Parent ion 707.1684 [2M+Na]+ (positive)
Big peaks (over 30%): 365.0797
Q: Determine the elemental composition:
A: C17H15ClN4O2
Q: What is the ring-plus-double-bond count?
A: 12
Q: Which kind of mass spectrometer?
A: Bruker timsTOF Pro 2
Q: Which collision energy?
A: 20 eV
Q: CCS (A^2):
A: 258.9
